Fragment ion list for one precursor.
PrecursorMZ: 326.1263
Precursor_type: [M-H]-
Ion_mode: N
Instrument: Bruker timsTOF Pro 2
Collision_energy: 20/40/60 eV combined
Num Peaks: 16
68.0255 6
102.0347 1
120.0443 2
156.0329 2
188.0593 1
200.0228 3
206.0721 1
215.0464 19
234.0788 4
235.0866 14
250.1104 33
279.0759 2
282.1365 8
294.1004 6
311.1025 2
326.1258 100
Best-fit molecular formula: C16H17N5O3. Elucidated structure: c1cccc2c(NC(=O)C(C)n3cncn3)c(C(=O)OC)n(C)c12.
